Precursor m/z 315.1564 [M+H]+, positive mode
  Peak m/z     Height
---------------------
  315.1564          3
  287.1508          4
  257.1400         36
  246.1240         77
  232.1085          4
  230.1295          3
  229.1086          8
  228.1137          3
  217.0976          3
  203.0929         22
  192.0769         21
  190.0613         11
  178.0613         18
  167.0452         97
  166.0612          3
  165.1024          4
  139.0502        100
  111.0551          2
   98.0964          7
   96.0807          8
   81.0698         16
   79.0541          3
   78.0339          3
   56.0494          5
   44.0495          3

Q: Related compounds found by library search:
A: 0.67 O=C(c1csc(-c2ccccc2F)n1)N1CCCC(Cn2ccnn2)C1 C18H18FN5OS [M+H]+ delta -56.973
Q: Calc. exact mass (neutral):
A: 314.1491
Q: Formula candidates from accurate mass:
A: C15H18N6O2 (0.0 ppm), C15H26N2OS2 (+1.5 ppm), C14H28ClFO2S (+2.8 ppm); 20 CHNOPSFCl formulas within 5 ppm
Q: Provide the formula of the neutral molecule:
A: C15H18N6O2
Q: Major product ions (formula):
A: 246.1240 C13H16N3O2+; 192.0769 C9H10N3O2+; 190.0613 C9H8N3O2+; 178.0613 C8H8N3O2+; 81.0698 C6H9+
Q: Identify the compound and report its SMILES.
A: NC(=O)c1ccc(C(=O)N2CCCC(Cn3ccnn3)C2)nc1
Q: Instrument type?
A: Orbitrap ID-X
Q: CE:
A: NCE 30%
